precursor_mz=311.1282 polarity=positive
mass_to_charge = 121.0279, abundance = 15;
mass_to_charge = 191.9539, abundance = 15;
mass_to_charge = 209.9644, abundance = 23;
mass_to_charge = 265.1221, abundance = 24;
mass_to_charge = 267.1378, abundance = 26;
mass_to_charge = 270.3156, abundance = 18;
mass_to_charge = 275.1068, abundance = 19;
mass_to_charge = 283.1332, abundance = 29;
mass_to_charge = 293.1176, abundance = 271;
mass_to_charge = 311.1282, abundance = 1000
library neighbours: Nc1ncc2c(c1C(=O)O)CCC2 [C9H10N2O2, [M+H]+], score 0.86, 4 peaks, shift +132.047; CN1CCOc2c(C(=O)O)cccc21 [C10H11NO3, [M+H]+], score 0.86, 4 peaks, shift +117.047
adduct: [M+H-H2O]+
candidate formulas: C12H20N6O3S (-0.8 ppm), C10H22FN4O5P (+0.9 ppm), C19H20O5 (+1.3 ppm), C20H24S2 (-1.4 ppm), C14H21ClN4O3 (+3.9 ppm); 25 CHNOPSFCl formulas within 5 ppm
formula: C19H20O5
precursor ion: C19H19O4+
neutral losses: H2O (water) to 293.1176
class: Tetralins
smiles: CC1CC(=O)C2=C(CCC3(O)C2C(=O)c2cccc(O)c2C3O)C1
name: Panglimycin C
instrument: Orbitrap ID-X
collision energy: 20% (normalized)
